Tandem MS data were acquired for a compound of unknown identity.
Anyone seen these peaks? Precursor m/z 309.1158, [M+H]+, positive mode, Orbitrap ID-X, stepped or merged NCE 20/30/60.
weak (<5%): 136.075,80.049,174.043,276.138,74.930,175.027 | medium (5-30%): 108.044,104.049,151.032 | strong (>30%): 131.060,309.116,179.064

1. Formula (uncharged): C17H16N4S
2. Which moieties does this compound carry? thioether; benzene ring; imidazole
3. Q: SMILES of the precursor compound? CCn1c(SCc2nc3ccccc3[nH]2)nc2ccccc21
